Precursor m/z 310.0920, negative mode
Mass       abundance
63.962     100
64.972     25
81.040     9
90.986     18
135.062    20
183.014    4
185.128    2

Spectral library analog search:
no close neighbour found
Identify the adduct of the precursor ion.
[M-H]-
What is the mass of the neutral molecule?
311.0991
Proposed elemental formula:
C15H18FNO3S
Formula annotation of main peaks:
183.014 C8H7O3S-, 135.062 C9H8F-, 90.986 C2H3O2S-, 64.972 HO2S-, 63.962 O2S-
SMILES:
O=C(NCC1CCS(=O)(=O)C1)C1(c2ccc(F)cc2)CC1
MS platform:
Bruker timsTOF Pro 2
Which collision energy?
40 eV
CCS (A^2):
170.0
